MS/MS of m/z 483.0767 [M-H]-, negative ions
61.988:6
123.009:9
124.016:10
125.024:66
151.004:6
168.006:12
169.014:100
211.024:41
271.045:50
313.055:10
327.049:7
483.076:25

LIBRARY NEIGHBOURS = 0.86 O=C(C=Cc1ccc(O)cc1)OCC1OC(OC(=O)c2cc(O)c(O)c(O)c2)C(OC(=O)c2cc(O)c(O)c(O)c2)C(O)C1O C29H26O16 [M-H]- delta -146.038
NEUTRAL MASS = 484.0853
CANDIDATE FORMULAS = C17H26ClN2O8PS (+0.8 ppm), C20H22ClF5N2S2 (+1.4 ppm), C20H20O14 (-2.7 ppm), C26H17N2O6P (+3.2 ppm), C17H29Cl2F2O5PS (+4.4 ppm); 244 CHNOPSFCl formulas within 5 ppm
FORMULA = C20H20O14
PRECURSOR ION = C20H19O14-
FRAGMENTS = 271.045 C11H11O8-, 211.024 C9H7O6-, 169.014 C7H5O5-, 168.006 C7H4O5-, 125.024 C6H5O3-
NP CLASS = Shikimates and Phenylpropanoids; Phenolic acids (C6-C1); Gallotannins
SMILES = O=C(OCC1OC(OC(=O)c2cc(O)c(O)c(O)c2)C(O)C(O)C1O)c1cc(O)c(O)c(O)c1
REPORTED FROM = Phyllanthus emblica, Terminalia chebula, Vachellia tortilis, Vachellia nilotica and others
INSTRUMENT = Orbitrap ID-X
COLLISION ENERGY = NCE 20/45/60 merged
